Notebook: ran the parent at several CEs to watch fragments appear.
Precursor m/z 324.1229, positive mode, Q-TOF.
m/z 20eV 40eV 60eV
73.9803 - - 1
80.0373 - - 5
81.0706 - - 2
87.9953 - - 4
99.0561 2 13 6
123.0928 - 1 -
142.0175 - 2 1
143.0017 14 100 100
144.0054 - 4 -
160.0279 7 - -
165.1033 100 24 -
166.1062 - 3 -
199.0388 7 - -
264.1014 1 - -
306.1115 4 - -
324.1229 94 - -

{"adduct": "[M+H]+", "fragments": "143.0017 C5H4ClN2O+; 99.0561 C4H7N2O+", "formula": "C14H18ClN5O2", "smiles": "Cc1nnc(CC2CCC(NC(=O)c3nn(C)cc3Cl)C2)o1"}
